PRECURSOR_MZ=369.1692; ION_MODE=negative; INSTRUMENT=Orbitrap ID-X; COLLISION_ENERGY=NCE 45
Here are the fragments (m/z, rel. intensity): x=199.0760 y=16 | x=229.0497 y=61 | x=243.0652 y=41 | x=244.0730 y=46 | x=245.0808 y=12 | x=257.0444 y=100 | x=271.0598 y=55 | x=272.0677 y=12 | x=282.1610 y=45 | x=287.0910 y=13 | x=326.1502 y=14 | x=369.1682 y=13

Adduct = [M-H]-
Neutral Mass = 370.1780
Precursor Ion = C22H25O5-
Fragments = 326.1502 C20H22O4-, 282.1610 C19H22O2-, 271.0598 C15H11O5-, 257.0444 C14H9O5-, 244.0730 C14H12O4-, 243.0652 C14H11O4-, 229.0497 C13H9O4-, 199.0760 C13H11O2-
Formula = C22H26O5
Rdbe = 10
Class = Organoheterocyclic compounds > Naphthofurans
Name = Furaquinocin C
Smiles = COC1=C(C)C(=O)c2c(cc(O)c3c2OC(C)C3(C)CCC=C(C)C)C1=O
